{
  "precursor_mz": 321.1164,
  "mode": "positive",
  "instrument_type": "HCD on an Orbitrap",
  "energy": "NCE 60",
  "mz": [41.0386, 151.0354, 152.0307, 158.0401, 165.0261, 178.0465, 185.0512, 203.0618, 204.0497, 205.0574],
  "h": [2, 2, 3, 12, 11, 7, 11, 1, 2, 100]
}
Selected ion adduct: [M+H]+
State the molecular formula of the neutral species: C15H14F2N4O2
Groups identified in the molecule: methoxy; aniline nitrogen; nitrile; benzene ring; pyrrolidine; aryl fluoride
Write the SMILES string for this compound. c1(F)cc(C#N)cc(F)c1N1CC(OC)CC1c1nnc(C)o1
